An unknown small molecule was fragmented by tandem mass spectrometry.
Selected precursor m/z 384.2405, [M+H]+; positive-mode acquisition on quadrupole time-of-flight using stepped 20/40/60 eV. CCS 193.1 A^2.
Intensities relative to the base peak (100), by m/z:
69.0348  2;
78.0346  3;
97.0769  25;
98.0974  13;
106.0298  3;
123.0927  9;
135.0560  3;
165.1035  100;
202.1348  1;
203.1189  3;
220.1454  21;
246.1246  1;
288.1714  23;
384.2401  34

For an [M+H]+ ion, the uncharged species has mass 384.2405 - 1.0073 = 383.2332 Da.
35 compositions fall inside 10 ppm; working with C21H29N5O2 (+2.9 ppm; RDBE 10).
Top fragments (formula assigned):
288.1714 C16H22N3O2+, loss of C5H8N2
220.1454 C12H18N3O+, loss of C9H12N2O
203.1189 C12H15N2O+, loss of C9H15N3O
165.1035 C9H13N2O+, loss of C12H17N3O
123.0927 C7H11N2+, loss of C14H19N3O2
98.0974 C6H12N+, loss of C15H18N4O2
97.0769 C5H9N2+, loss of C16H21N3O2
Observed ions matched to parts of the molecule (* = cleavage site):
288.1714 *C(C)CC(=O)N1CCC(CNC(=O)c2ccccn2)CC1
220.1454 *N1CCC(CNC(=O)c2ccccn2)CC1
203.1189 *CCC(CC*)CNC(=O)c1ccccn1
165.1035 *C(=O)CC(C)n1nc(C)cc1C
The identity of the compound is Cc1cc(C)n(C(C)CC(=O)N2CCC(CNC(=O)c3ccccn3)CC2)n1, formula C21H29N5O2.
